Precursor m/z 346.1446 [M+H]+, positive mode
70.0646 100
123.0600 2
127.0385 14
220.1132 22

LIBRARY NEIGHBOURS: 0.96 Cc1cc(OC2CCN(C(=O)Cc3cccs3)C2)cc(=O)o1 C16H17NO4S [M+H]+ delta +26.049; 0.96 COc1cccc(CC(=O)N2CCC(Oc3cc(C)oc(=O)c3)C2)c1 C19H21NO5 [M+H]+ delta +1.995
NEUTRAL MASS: 345.1376
FORMULA: C19H20FNO4
FRAGMENTS: 220.1132 C13H15FNO+, 127.0385 C6H7O3+, 70.0646 C4H8N+
DIAGNOSTIC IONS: 70.0646 = pyrrolinium (proline/pyrrolidine immonium)
RDBE: 10
SMILES: Cc1cc(OC2CCN(C(=O)CCc3ccccc3F)C2)cc(=O)o1
INSTRUMENT: Orbitrap ID-X
COLLISION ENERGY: 30% (normalized)
